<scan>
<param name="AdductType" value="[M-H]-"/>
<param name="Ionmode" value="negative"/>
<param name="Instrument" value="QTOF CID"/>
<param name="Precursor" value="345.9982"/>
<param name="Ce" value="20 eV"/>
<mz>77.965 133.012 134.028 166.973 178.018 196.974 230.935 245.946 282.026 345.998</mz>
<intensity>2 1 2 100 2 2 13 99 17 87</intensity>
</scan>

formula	C13H14ClNO4S2
groups	carboxylic acid; sulfonamide; benzene ring; thiophene; aryl chloride
smiles	CCCC(NS(=O)(=O)c1sc2ccccc2c1Cl)C(=O)O
name	2-(3-chloro-1-benzothiophene-2-sulfonamido)pentanoic acid
